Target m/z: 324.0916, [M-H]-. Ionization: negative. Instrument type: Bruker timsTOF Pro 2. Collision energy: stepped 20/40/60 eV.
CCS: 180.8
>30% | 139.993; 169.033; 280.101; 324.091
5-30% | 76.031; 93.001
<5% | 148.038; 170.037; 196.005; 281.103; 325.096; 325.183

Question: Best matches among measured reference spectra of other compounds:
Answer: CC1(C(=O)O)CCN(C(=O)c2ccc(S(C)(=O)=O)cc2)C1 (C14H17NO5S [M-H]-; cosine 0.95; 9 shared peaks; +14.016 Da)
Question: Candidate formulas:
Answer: C15H19NO5S (+1.5 ppm), C10H14F3N5O4 (-2.8 ppm), C9H17F5N3O2P (+3.1 ppm), C13H22ClFNO3P (-6.5 ppm), C13H18F3NO3S (+9.0 ppm); 58 CHNOPSFCl formulas within 10 ppm
Question: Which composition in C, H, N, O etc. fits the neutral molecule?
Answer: C15H19NO5S
Question: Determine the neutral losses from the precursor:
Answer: CO2 (carbon dioxide) to 280.101
Question: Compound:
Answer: 1-[4-(ethanesulfonyl)benzoyl]piperidine-3-carboxylic acid
Question: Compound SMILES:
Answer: C(=O)(c1ccc(S(=O)(=O)CC)cc1)N1CCCC(C(=O)O)C1
